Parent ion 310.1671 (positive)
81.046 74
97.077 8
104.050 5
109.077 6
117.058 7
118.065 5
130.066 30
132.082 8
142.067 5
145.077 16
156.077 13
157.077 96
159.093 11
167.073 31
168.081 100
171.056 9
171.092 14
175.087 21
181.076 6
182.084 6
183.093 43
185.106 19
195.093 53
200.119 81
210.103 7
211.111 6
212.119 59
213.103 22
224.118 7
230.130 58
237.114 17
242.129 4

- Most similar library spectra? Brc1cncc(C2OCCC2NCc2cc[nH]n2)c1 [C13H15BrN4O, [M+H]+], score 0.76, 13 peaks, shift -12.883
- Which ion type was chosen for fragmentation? [M+H]+
- Which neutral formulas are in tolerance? C17H19N5O (+2.8 ppm), C13H27NO5S (-3.8 ppm), C16H23NO5 (+7.1 ppm); 21 CHNOPSFCl formulas within 10 ppm
- Which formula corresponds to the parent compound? C17H19N5O
- Substructures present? secondary amine, benzene ring, imidazole, pyrazole
- Inferred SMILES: c1ccc(-n2nccc2C2OCCC2NCc2ncc[nH]2)cc1
- Which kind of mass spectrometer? Bruker timsTOF Pro 2
- Which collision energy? 40 eV
- Collision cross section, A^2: 169.4
